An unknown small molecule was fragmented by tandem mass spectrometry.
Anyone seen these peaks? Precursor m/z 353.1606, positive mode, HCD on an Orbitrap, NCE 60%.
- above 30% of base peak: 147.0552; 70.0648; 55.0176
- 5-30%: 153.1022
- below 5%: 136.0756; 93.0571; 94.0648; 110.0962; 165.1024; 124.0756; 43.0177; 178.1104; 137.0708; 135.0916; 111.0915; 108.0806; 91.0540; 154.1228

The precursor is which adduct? [M+H]+. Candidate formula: C19H20N4O3. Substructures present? amide, benzene ring, pyrrolidine, pyrimidine. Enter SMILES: Cc1cc(C2CCCN2C(=O)CCn2cnc3ccccc3c2=O)no1.
